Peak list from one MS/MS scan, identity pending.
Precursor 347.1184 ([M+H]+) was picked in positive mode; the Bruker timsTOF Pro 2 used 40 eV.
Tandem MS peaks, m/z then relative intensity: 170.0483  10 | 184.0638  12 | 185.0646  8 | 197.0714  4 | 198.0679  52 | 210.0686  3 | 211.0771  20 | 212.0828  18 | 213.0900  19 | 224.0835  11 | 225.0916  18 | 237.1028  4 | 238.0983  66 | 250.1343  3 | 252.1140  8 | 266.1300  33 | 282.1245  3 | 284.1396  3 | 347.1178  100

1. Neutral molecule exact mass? 346.1100
2. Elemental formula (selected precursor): C16H19N4O3S+
3. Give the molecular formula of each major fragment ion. 266.1300 C16H16N3O+; 252.1140 C15H14N3O+; 238.0983 C14H12N3O+; 237.1028 C15H13N2O+; 224.0835 C13H10N3O+; 212.0828 C12H10N3O+; 197.0714 C12H9N2O+; 170.0483 C10H6N2O+
4. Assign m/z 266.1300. C16H16N3O+
5. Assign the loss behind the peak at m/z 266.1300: H3NO2S
6. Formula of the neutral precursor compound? C16H18N4O3S
7. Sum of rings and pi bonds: 10
8. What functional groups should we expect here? sulfonamide; benzene ring; piperidine; furan; pyrimidine
9. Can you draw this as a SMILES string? NS(=O)(=O)CC1CCN(c2ncnc3c2oc2ccccc23)CC1
